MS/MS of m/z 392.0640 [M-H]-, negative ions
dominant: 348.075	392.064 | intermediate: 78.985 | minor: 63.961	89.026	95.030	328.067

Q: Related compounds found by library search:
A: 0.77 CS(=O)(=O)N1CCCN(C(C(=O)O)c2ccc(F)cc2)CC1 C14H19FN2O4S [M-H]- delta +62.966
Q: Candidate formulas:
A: C15H20FNO6S2 (-0.8 ppm), C13H20ClF3NO5P (-1.8 ppm), C11H17ClFN9S2 (-2.1 ppm), C17H15NO10 (+4.3 ppm), C17H12N7O3P (-6.7 ppm); 176 CHNOPSFCl formulas within 10 ppm
Q: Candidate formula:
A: C15H20FNO6S2
Q: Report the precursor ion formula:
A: C15H19FNO6S2-
Q: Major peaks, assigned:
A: 348.075 C14H19FNO4S2-; 328.067 C14H18NO4S2-; 95.030 C6H4F-; 78.985 CH3O2S-
Q: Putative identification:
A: 3-fluoro-4-{[4-(methanesulfonylmethyl)cyclohexyl]sulfamoyl}benzoic acid
Q: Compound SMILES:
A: CS(=O)(=O)CC1CCC(NS(=O)(=O)c2ccc(C(=O)O)cc2F)CC1
Q: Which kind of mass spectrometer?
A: Bruker timsTOF Pro 2
Q: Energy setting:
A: 20/40/60 eV combined
Q: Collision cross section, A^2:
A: 191.7
